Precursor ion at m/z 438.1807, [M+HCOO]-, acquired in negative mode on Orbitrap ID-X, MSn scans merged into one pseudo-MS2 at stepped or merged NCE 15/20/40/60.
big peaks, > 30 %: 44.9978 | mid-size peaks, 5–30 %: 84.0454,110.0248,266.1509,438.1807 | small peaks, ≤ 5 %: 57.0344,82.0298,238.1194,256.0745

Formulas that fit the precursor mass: C20H28ClN3O3 (+1.5 ppm), C18H33ClNO4P (-2.7 ppm), C16H32ClF3NO2P (+3.5 ppm); 41 CHNOPSFCl formulas within 5 ppm
Neutral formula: C20H28ClN3O3
Annotated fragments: 266.1509 C13H20N3O3-, 110.0248 C5H4NO2-, 84.0454 C4H6NO-
Annotation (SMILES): CC(=O)N1CCC(CNC(=O)N2CCC(O)(Cc3cccc(Cl)c3)C2)CC1
What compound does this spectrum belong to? N-[(1-acetylpiperidin-4-yl)methyl]-3-[(3-chlorophenyl)methyl]-3-hydroxypyrrolidine-1-carboxamide
